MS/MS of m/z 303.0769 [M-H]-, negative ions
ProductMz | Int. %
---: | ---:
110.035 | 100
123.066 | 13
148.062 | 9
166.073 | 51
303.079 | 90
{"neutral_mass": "304.0839", "candidate_formulas": "C10H16N4O5S (+0.1 ppm), C13H13ClN6O (+0.8 ppm), C9H18ClFN2O6 (+1.4 ppm), C9H21ClN2O5S (-5.9 ppm), C9H19Cl2FN4O2 (-9.0 ppm); 61 CHNOPSFCl formulas within 10 ppm", "formula": "C13H13ClN6O", "groups": "benzene ring; pyrazole; aryl chloride", "smiles": "CCNc1n[nH]c(N)c1-c1nc(-c2ccc(Cl)cc2)no1", "name": "4-[3-(4-chlorophenyl)-1,2,4-oxadiazol-5-yl]-N3-ethyl-1H-pyrazole-3,5-diamine", "instrument": "Bruker timsTOF Pro 2", "collision_energy": "20/40/60 eV combined", "ccs": "187.1"}
